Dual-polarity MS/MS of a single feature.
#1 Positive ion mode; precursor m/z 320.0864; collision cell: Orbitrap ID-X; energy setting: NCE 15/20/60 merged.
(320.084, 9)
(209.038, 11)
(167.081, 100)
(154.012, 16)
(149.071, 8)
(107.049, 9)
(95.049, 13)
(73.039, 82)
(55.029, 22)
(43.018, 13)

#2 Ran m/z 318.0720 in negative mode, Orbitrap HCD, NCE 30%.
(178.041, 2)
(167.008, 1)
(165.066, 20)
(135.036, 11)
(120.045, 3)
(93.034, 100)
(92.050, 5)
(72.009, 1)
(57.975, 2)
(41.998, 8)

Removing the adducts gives 319.0791 from 320.0864 as [M+H]+; 319.0793 from 318.0720 as [M-H]-.
Write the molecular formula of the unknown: C15H14FN3O2S
Formula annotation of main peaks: from the [M-H]- precursor, 165.066 C8H9N2O2-; 93.034 C6H5O-; 92.050 C6H6N-; 41.998 CNO-
SMILES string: O=C(COc1ccccc1)NNC(=S)Nc1ccc(F)cc1
